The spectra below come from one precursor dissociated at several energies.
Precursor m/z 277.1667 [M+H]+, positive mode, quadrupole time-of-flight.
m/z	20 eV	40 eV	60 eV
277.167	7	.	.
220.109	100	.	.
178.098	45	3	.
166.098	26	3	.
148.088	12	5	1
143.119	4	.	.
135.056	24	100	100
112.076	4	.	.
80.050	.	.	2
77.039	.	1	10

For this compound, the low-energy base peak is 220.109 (C11H14N3O2+) and the high-energy base peak is 135.056 (C7H7N2O+).
1. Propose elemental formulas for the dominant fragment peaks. 220.109 C11H14N3O2+; 178.098 C9H12N3O+; 166.098 C8H12N3O+; 148.088 C8H10N3+; 135.056 C7H7N2O+
2. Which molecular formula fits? C14H20N4O2
3. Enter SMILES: C(=O)(c1n[nH]c2c1CCC2)N(C)CCC(=O)NC1CC1
